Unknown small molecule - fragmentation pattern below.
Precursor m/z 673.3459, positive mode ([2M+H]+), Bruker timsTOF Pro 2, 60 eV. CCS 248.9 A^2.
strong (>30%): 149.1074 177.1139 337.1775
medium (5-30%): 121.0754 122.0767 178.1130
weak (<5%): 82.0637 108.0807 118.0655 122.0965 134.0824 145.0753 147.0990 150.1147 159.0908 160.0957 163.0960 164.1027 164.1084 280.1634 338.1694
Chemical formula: C18H20N6O. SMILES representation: Cc1ccc(-c2noc(CN3CCn4c(nnc4C4CC4)C3)n2)cc1.
